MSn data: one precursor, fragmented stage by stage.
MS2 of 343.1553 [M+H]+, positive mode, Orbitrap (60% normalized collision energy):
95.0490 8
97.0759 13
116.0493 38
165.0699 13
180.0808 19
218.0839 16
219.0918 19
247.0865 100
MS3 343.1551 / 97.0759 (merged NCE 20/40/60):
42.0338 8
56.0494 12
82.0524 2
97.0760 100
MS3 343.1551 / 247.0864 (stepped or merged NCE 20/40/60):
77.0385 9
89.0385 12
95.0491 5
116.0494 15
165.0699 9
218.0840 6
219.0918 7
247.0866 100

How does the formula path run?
C21H19N4O+, minus C16H10N2O gives C5H9N2+
C21H19N4O+, minus C5H8N2 gives C16H11N2O+
1. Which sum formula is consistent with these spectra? C21H18N4O
2. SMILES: Cc1cc(C)n(C(=O)c2cnn(-c3ccccc3)c2-c2ccccc2)n1
